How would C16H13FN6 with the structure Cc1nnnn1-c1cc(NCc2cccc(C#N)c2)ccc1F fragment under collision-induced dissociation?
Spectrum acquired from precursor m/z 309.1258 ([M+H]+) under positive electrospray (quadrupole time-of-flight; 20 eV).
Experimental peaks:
ProductMz	norm. int.
116.050	18.9
165.070	100.0
178.078	12.1
240.093	4.3
261.114	11.7
266.109	12.6
281.120	24.9
309.126	5.6
